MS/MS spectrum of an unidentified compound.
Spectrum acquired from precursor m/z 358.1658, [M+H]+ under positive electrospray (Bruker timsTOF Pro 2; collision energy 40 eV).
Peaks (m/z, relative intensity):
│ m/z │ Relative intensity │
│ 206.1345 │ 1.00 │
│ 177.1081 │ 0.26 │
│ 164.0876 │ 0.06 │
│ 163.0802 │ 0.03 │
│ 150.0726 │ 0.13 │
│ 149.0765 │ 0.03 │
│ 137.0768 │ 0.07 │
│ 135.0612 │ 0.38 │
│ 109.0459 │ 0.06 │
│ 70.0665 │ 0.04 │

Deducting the [M+H]+ adduct from the precursor gives 358.1658 - 1.0073 = 357.1585 Da.
Within 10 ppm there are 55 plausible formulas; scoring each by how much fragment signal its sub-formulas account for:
C17H24FNO6 -0.7 ppm, 100%
C13H21ClFN9 -2.0 ppm, 100%
C16H19F4N5 +2.4 ppm, 100%
Equal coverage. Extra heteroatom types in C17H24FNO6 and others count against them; C16H19F4N5 stands (+2.4 ppm, RDBE 8).
Proposed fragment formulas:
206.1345 C13H17FN+, loss of C3H3F3N4
177.1081 C12H14F+, loss of C4H6F3N5
150.0726 C9H9FN+, loss of C7H11F3N4
137.0768 C9H10F+, loss of C7H10F3N5
135.0612 C9H8F+, loss of C7H12F3N5
Fragment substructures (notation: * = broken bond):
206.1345 *CN1CCC(c2ccccc2F)C1(C)C
177.1081 *CCC(c1ccccc1F)C(*)(C)C
137.0768 *CCC(*)c1ccccc1F
135.0612 *CCC(*)c1ccccc1F
The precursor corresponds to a C16H19F4N5 species with structure CC1(C)C(c2ccccc2F)CCN1Cc1nnnn1CC(F)(F)F.
